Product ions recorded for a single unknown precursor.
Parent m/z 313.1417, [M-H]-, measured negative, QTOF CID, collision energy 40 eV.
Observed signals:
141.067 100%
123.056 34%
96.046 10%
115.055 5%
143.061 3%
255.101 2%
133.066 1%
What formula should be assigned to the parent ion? C15H17N6O2-
If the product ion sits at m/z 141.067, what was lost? C9H8N4
Formula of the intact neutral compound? C15H18N6O2
From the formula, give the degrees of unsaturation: 10
Inferred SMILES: CC(NC(=O)C1CCCC(=O)N1)c1ccc(-c2nn[nH]n2)cc1
